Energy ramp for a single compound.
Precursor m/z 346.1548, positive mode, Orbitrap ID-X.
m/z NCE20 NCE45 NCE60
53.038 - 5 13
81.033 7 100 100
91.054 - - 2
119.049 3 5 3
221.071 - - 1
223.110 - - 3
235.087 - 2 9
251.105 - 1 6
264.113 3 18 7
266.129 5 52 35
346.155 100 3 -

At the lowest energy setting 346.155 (C21H20N3O2+) is the base peak; at the highest, 81.033 (C5H5O+) is.
adduct: [M+H]+
fragments: 266.129 C16H16N3O+; 264.113 C16H14N3O+; 81.033 C5H5O+; 53.038 C4H5+
formula: C21H19N3O2
smiles: COc1ccc(-c2nc(N(C)Cc3ccco3)c3ccccc3n2)cc1
name: N-[(FURAN-2-YL)METHYL]-2-(4-METHOXYPHENYL)-N-METHYLQUINAZOLIN-4-AMINE
